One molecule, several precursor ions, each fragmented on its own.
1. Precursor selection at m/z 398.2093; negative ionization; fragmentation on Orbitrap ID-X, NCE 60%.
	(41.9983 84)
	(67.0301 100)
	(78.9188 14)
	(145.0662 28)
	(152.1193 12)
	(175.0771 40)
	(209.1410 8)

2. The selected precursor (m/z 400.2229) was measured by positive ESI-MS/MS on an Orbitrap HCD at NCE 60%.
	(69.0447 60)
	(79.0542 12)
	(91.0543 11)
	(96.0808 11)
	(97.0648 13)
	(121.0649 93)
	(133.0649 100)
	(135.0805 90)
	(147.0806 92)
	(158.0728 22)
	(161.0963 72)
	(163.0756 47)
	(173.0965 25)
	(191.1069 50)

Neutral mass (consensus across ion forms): 399.2166 from 398.2093 as [M-H]-; 399.2156 from 400.2229 as [M+H]+
FORMULA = C22H29N3O4
FRAGMENTS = from the [M+H]+ precursor, 161.0963 C11H13O+, 147.0806 C10H11O+, 135.0805 C9H11O+, 133.0649 C9H9O+, 121.0649 C8H9O+
SMILES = COc1ccc(C2(C(=O)NC3CC(Cn4ccnc4)CC3O)CCOCC2)cc1
